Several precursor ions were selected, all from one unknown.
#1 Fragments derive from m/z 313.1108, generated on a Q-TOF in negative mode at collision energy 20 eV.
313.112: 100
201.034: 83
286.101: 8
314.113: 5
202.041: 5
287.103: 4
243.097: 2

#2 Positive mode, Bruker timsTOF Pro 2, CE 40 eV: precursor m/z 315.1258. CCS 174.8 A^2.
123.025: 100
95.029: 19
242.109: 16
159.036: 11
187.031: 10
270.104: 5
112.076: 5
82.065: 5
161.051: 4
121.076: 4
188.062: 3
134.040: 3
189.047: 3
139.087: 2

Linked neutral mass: 314.1181 from 313.1108 as [M-H]-, 314.1185 from 315.1258 as [M+H]+
1. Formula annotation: C16H15FN4O2
2. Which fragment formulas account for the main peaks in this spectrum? from the [M+H]+ precursor, 270.104 C15H13FN3O+, 242.109 C14H13FN3+, 187.031 C10H4FN2O+, 159.036 C9H4FN2+, 95.029 C6H4F+
3. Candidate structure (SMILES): NC(=O)C1CCN(c2oc(-c3ccc(F)cc3)nc2C#N)CC1
